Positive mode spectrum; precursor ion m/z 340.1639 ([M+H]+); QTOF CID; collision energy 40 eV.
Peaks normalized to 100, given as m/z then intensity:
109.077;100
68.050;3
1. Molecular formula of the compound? C17H20F3N3O
2. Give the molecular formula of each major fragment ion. 109.077 C6H9N2+
3. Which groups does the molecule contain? tertiary amine, benzene ring, morpholine, pyrazole, trifluoromethyl
4. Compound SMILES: C1C(c2ccccc2C(F)(F)F)OCCN1Cc1cnn(C)c1C
